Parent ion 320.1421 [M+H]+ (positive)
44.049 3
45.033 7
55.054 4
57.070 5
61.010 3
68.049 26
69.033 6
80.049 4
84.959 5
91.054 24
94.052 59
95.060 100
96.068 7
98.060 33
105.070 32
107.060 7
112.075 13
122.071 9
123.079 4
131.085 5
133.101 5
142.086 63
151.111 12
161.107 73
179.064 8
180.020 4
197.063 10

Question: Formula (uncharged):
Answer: C16H21N3O2S
Question: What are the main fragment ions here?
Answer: 197.063 C10H13O2S+, 122.071 C6H8N3+, 96.068 C5H8N2+, 95.060 C5H7N2+, 94.052 C5H6N2+
Question: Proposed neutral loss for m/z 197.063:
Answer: C6H9N3
Question: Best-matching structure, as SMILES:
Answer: C(C)(C)(C)c1ccc(S(=O)(=O)N2CCc3nc[nH]c3C2)cc1
Question: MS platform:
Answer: Orbitrap ID-X
Question: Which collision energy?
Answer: NCE 60%
